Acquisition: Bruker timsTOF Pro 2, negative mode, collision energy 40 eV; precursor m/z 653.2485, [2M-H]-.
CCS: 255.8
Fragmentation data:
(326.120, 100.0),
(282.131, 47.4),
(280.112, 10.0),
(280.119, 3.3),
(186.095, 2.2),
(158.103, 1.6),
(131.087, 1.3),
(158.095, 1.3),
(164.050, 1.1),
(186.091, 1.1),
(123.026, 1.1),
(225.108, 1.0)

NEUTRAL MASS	327.1271
PRECURSOR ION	C38H35F2N2O6-
FRAGMENTS	326.120 C19H17FNO3-
FORMULA	C19H18FNO3
RDBE	11
GROUPS	carboxylic acid, amide, benzene ring, piperidine, aryl fluoride
SMILES	C(=O)(O)c1ccccc1C1CCN(C(=O)c2ccc(F)cc2)CC1
